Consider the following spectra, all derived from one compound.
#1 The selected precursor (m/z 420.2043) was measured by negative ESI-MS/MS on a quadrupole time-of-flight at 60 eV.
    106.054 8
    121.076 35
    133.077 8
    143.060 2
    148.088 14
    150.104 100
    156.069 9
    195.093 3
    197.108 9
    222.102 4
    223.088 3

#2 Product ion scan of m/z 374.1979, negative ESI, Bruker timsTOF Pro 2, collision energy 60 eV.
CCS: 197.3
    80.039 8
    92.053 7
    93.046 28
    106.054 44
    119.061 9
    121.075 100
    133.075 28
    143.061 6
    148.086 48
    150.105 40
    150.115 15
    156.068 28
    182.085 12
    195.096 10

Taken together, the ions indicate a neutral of 375.2061 from 420.2043 as [M+HCOO]-, 375.2052 from 374.1979 as [M-H]-.
formula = C22H25N5O
fragments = from the [M+HCOO]- precursor, 197.108 C13H13N2-, 156.069 C10H8N2-, 150.104 C8H12N3-, 148.088 C8H10N3-, 121.076 C7H9N2-
smiles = O=C(C1CCn2c(cnc2-c2ccccc2)C1)N1CCC(c2ccn[nH]2)CC1
